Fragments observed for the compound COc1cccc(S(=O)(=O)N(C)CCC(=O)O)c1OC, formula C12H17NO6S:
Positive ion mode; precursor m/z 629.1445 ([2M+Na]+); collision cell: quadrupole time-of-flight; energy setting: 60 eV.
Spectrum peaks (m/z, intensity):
Mass, norm. int. (%)
104.0266, 3
121.0571, 5
124.0412, 3
244.0647, 8
326.0669, 100
Ion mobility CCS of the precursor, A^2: 238.3
